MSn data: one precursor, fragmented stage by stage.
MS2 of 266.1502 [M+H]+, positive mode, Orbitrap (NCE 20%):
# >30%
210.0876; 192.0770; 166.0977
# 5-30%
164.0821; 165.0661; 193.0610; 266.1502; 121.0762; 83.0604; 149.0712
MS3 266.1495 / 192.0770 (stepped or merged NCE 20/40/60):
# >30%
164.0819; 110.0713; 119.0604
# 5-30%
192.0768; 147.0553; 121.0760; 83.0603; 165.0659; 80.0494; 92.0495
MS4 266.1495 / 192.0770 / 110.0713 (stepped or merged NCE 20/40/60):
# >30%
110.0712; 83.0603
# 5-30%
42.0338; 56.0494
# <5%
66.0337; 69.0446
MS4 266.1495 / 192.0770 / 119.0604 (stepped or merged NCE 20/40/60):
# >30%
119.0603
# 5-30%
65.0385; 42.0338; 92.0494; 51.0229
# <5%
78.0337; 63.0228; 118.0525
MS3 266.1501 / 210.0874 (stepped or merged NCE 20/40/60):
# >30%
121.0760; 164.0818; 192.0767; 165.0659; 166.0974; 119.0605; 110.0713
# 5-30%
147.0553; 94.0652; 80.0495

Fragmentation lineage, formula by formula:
C13H20N3O3+, minus C4H10O gives C9H10N3O2+, minus C4H2O2 gives C5H8N3+
C13H20N3O3+, minus C4H10O gives C9H10N3O2+, minus C2H3NO2 gives C7H7N2+
C13H20N3O3+, minus C4H8 gives C9H12N3O3+
What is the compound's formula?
C13H19N3O3
Structure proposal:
O=C1CC(C(=O)O)C(c2cnn(C)c2)N1C(C)(C)C
